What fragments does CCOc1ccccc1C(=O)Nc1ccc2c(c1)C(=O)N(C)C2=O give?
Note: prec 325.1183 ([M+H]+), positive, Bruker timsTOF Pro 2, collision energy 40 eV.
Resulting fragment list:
STRONG (30-100%): 121.029 [C7H5O2+] / 121.066 [C8H9O+]. MEDIUM (5-30%): 131.050 [C9H7O+] / 93.034 [C6H5O+] / 103.055 [C8H7+] / 149.060 [C9H9O2+] / 93.071 [C7H9+] / 120.045 [C7H6NO+] / 91.055 [C7H7+]. WEAK (0-5%): 77.040 [C6H5+] / 177.066 [C9H9N2O2+].
